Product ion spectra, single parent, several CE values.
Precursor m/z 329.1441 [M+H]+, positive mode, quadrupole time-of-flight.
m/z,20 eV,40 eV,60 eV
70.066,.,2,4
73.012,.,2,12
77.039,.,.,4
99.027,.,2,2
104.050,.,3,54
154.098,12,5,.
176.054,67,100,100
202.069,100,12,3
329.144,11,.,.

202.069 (C12H12NS+) is most intense at low collision energy but is overtaken by 176.054 (C10H10NS+) at high collision energy.
{"fragments": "202.069 C12H12NS+; 176.054 C10H10NS+; 154.098 C7H12N3O+", "formula": "C17H20N4OS", "smiles": "Cc1noc(CN(C)C(C)c2sc(-c3ccccc3)nc2C)n1"}
